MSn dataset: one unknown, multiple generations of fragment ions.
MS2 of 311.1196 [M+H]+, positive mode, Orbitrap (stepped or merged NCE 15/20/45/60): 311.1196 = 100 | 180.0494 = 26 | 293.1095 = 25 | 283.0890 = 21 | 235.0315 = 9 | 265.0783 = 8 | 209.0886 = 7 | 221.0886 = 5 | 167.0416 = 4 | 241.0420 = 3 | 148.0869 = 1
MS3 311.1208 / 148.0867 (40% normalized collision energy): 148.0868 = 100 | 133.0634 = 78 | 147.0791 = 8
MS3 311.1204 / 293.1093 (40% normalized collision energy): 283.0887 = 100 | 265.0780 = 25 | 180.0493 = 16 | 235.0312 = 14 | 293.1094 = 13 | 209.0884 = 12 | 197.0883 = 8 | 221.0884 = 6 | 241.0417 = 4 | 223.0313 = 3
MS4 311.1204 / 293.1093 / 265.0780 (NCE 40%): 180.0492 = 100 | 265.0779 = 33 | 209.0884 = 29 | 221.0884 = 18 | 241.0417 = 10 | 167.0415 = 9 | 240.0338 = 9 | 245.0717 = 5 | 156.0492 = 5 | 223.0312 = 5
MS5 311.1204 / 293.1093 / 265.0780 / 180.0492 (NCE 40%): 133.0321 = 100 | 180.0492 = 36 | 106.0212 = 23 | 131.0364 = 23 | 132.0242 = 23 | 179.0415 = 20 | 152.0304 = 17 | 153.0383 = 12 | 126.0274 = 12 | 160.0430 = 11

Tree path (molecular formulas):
C15H17F2N2O3+, minus H2O gives C15H15F2N2O2+, minus C2H4 gives C13H11F2N2O2+
Suggest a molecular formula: C15H16F2N2O3. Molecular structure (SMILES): CCCNc1c(F)cc2c(=O)c(C(=O)O)cn(CC)c2c1F.
